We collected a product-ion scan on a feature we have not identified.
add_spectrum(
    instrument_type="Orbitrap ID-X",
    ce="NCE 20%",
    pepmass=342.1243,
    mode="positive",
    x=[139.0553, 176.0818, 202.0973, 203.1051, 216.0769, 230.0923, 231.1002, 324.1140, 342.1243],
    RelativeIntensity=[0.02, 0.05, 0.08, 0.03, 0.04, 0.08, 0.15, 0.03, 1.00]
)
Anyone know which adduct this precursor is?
[M+H]+
State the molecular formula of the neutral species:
C18H16FN3O3
SMILES:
Cc1nc2ccccn2c(=O)c1NC(=O)C(C)Oc1ccccc1F
